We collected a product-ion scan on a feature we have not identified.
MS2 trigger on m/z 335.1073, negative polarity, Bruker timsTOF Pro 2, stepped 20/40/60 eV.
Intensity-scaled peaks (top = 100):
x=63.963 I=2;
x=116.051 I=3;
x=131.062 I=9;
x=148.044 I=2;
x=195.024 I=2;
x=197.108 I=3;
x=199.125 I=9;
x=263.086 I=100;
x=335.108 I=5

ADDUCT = [M-H]-
FORMULA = C16H20N2O4S
NAME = 3-[N-cyclopentyl-3-(cyanomethyl)benzenesulfonamido]propanoic acid
SMILES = N#CCc1cccc(S(=O)(=O)N(CCC(=O)O)C2CCCC2)c1
